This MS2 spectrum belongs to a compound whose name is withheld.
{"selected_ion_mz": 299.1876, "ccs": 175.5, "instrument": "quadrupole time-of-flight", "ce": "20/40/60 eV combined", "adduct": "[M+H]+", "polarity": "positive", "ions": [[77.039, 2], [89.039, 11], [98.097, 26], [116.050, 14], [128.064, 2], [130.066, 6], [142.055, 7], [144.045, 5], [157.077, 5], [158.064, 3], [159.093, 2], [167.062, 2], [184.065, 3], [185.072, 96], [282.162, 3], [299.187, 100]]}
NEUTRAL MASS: 298.1794
PRECURSOR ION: C17H23N4O+
FRAGMENTS: 282.162 C17H20N3O+; 185.072 C11H9N2O+; 157.077 C10H9N2+; 142.055 C9H6N2+; 98.097 C6H12N+
NEUTRAL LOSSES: H3N (ammonia) to 282.162
DIAGNOSTIC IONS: 77.039 = phenyl
FORMULA: C17H22N4O
RDBE: 9
GROUPS: amide, secondary amine, benzene ring, piperidine, pyrazole
SMILES: n1c(C(=O)NCC2CCNCC2)cc(C)n1-c1ccccc1
NAME: 5-methyl-1-phenyl-N-[(piperidin-4-yl)methyl]-1H-pyrazole-3-carboxamide
